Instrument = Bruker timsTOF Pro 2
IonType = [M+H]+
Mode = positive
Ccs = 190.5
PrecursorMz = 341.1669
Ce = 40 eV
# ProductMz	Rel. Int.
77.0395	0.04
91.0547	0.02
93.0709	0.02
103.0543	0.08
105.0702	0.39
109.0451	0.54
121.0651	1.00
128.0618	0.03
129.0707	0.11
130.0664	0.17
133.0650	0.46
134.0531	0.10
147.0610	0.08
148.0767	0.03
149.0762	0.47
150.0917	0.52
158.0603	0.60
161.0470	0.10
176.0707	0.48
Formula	C20H21FN2O2
Smiles	O=C(NC1CC(c2ccccc2F)C1)N1CCc2ccc(O)cc2C1
